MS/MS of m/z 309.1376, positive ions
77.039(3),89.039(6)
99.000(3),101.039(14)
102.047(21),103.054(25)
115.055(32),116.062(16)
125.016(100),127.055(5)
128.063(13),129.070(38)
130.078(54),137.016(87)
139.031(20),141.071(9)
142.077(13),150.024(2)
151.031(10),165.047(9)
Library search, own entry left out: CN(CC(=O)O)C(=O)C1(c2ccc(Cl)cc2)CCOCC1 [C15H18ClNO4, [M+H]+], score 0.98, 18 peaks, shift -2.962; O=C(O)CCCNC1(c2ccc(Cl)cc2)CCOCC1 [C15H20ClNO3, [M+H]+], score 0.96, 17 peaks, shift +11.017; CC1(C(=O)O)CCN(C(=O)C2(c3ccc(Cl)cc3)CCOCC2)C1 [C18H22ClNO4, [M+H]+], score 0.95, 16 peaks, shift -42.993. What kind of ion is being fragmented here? [M+H]+. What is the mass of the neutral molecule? 308.1292. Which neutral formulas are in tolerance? C12H22FN2O4P (+0.7 ppm), C16H21ClN2O2 (+3.8 ppm), C11H18F6N2O (-6.5 ppm), C9H18ClFN8O (+8.8 ppm); 35 CHNOPSFCl formulas within 10 ppm. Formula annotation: C16H21ClN2O2. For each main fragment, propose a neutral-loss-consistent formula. 137.016 C8H6Cl+; 130.078 C10H10+; 129.070 C10H9+; 125.016 C7H6Cl+; 115.055 C9H7+. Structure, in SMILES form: C1(N)CCN(C(=O)C2(c3ccc(Cl)cc3)CCOCC2)C1. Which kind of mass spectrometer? Bruker timsTOF Pro 2. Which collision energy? 60 eV.
